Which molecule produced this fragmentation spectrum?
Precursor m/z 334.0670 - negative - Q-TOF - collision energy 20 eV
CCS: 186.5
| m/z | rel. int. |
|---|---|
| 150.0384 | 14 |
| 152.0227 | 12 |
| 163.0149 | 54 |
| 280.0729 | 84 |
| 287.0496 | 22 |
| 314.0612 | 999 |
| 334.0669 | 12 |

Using [M-H]-, the arithmetic 334.0670 + 1.0073 gives 335.0743 Da for M.
Mass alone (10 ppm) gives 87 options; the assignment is C15H14FN3O3S, error +0.9 ppm, RDBE 10.
Peak-by-peak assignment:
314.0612 C15H12N3O3S-, loss of hydrogen fluoride (FH)
163.0149 C7H3N2O3-, loss of C8H10FNS
Formula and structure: C15H14FN3O3S; O=C(Nc1cc([N+](=O)[O-])ccc1F)c1scnc1C1CCCC1
